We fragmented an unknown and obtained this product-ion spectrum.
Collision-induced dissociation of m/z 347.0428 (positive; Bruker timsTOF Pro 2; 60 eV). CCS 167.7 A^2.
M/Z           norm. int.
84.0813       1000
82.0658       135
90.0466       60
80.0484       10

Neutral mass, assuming [M+H]+: 347.0428 - 1.0073 = 346.0355 Da.
Elemental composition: C13H19BrN2O2S, +1.3 ppm, RDBE 5.
Peak-by-peak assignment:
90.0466 C7H6+, loss of C6H14BrN2O2S
84.0813 C5H10N+, loss of C8H10BrNO2S; tetrahydropyridinium (piperidine type)
82.0658 C5H8N+, loss of C8H12BrNO2S
Which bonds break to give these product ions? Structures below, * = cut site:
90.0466 *c1cccc(*)c1C
84.0813 *C1CCNCC1
82.0658 *C1CCNCC1
Matched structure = 3-bromo-N,2-dimethyl-N-(piperidin-4-yl)benzene-1-sulfonamide, C13H19BrN2O2S, C1CNCCC1N(C)S(=O)(=O)c1cccc(Br)c1C
